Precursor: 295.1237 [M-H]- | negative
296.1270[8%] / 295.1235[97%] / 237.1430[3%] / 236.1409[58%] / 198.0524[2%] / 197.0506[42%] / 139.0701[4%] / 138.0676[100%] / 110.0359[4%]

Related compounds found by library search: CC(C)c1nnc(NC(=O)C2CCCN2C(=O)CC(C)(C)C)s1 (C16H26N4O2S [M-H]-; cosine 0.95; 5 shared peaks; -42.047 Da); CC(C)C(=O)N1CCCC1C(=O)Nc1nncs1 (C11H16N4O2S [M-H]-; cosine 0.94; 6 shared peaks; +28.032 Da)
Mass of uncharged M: 296.1307
Formulas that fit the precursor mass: C13H20N4O2S (+0.9 ppm), C10H18F6N2O (-4.6 ppm), C12H25ClN2O2S (-5.2 ppm), C20H21Cl (-7.4 ppm), C9H20N4O7 (-7.5 ppm); 26 CHNOPSFCl formulas within 10 ppm
Predicted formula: C13H20N4O2S
What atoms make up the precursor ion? C13H19N4O2S-
Propose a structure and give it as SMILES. CC(C)(C)CC(=O)N1CCCC1C(=O)Nc1nncs1
MS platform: Bruker timsTOF Pro 2
Collision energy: 20/40/60 eV combined
Collision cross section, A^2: 170.9
